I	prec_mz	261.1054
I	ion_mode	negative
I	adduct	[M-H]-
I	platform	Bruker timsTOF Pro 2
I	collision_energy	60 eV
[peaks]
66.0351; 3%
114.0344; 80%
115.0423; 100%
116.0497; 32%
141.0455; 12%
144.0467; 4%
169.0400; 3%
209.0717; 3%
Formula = C14H15FN2O2
Smiles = [nH]1ccc2ccc(C(=O)N3CC(F)CC3CO)cc12
